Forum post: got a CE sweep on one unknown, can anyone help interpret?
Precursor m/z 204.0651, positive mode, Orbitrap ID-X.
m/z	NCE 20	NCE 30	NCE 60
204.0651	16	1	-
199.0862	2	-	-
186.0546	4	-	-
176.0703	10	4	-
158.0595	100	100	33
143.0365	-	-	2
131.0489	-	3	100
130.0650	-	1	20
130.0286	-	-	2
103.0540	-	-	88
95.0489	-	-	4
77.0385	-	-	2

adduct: [M+H]+
fragments: 158.0595 C10H8NO+, 130.0650 C9H8N+
formula: C11H9NO3
smiles: O=C(O)Cc1cc2ccccc2c(=O)[nH]1
